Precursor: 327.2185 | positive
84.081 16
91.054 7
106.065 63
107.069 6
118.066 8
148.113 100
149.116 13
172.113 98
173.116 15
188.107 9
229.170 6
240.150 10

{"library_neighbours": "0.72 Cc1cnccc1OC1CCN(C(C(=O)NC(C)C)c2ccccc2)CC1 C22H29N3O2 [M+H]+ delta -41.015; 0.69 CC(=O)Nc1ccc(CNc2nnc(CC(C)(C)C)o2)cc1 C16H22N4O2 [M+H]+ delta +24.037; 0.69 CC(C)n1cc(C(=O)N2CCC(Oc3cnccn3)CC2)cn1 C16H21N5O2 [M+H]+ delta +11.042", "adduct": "[M+H]+", "neutral_mass": "326.2107", "formula": "C19H26N4O", "diagnostic_ions": "91.054 = benzyl/tropylium", "smiles": "CC(C)NC(=O)C(c1ccccc1)N1CCCC1Cn1cccn1", "instrument": "Bruker timsTOF Pro 2", "collision_energy": "40 eV", "ccs": "177.0"}
